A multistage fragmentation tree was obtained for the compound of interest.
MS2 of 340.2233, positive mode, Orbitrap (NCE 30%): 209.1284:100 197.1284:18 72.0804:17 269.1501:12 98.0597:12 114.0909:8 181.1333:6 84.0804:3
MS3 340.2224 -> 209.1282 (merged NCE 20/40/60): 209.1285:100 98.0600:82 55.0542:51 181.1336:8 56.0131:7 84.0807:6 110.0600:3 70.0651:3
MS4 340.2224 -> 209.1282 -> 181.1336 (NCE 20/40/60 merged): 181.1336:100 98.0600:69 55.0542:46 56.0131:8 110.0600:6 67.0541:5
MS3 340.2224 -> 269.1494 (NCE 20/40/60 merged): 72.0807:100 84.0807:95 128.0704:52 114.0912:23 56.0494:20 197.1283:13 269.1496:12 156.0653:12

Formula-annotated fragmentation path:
C17H30N3O4+ -(C6H13NO2)-> C11H17N2O2+ -(CO)-> C10H17N2O+
C17H30N3O4+ -(C4H9N)-> C13H21N2O4+
adduct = [M+H]+
formula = C17H29N3O4
smiles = C(=O)(O)CCN(C(=O)C1CCCN(C(=O)N2CCCC2)C1)C(C)C
